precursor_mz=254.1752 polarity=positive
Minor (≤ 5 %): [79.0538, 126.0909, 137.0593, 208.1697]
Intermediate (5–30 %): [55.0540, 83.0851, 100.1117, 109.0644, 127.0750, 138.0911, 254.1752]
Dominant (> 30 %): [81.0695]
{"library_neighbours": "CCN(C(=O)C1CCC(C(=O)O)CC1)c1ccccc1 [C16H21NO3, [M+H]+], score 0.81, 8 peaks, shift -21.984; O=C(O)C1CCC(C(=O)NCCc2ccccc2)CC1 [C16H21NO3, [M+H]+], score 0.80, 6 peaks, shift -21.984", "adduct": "[M+H]+", "candidate_formulas": "C14H23NO3 (+0.5 ppm), C12H25F2NS (+1.4 ppm), C8H24N5O2P (+4.6 ppm); 6 CHNOPSFCl formulas within 5 ppm", "formula": "C14H23NO3", "precursor_ion": "C14H24NO3+", "groups": "carboxylic acid; amide; pyrrolidine", "smiles": "CC1CC(C)N(C(=O)C2CCC(C(=O)O)CC2)C1", "instrument": "Orbitrap ID-X", "collision_energy": "NCE 45"}
